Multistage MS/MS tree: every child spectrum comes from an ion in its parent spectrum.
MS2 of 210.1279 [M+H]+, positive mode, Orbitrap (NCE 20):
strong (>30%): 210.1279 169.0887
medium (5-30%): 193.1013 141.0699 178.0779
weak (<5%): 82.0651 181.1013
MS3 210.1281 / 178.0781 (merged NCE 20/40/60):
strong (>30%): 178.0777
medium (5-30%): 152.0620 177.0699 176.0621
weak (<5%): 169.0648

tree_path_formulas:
C15H16N+, minus CH6N gives C14H10+
{"formula": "C15H15N", "smiles": "c1ccc2cc(C34CNCC3C4)ccc2c1", "name": "Centanafadine"}
